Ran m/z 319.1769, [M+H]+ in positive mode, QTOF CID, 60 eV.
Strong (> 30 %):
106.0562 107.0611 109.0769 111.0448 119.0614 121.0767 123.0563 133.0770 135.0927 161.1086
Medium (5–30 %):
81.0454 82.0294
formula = C16H22N4O3
groups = amide, imidazole
smiles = CCn1ccnc1C1OCCCC1C(=O)N(C)Cc1ccon1
